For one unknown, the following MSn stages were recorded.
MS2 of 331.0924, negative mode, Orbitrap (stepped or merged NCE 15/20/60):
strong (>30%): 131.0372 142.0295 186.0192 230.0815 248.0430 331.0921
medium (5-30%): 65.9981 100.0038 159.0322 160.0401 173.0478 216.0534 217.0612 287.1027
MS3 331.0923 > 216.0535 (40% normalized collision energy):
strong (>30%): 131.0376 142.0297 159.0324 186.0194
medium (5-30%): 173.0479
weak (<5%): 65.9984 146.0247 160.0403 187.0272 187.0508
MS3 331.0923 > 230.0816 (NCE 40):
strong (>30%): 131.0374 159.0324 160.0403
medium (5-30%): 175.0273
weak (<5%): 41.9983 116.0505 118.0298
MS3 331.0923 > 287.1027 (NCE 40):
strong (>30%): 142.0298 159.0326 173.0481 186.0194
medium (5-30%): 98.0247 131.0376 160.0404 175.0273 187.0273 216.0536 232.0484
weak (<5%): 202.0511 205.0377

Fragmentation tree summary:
C16H15N2O6- -(C5H7O3)-> C11H8N2O3-
C16H15N2O6- -(C3H3NO3)-> C13H12NO3-
C16H15N2O6- -(CO2)-> C15H15N2O4-
adduct: [M-H]-
formula: C16H16N2O6
class: Amino acids, peptides, and analogues
smiles: O=C(O)CNC(=O)c1c(O)c2ccccc2n(OCC2CC2)c1=O
name: Desidustat
